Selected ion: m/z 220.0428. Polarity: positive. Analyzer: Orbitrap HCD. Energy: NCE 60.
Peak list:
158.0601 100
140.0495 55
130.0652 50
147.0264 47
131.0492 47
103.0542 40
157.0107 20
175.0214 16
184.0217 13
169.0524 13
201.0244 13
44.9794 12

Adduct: [M+H]+
Neutral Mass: 219.0354
Formula: C11H9NO2S
Smiles: O=C(O)c1ncsc1Cc1ccccc1
